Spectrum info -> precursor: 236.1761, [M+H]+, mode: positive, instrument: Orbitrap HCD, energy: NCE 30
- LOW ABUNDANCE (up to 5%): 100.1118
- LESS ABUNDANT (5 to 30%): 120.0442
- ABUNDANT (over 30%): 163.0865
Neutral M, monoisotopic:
235.1685
Precursor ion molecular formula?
C13H22N3O+
Label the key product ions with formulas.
163.0865 C9H11N2O+, 120.0442 C7H6NO+
The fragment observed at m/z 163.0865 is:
C9H11N2O+
What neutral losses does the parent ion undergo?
C4H11N (diethylamine) to 163.0865
Give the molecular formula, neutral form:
C13H21N3O
Double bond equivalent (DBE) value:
5
Molecule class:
Benzene and substituted derivatives / Benzoic acids and derivatives
Substructures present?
amide, tertiary amine, aniline nitrogen, benzene ring
Structure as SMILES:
c1cc(C(=O)NCCN(CC)CC)ccc1N
Assigned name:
Procainamide
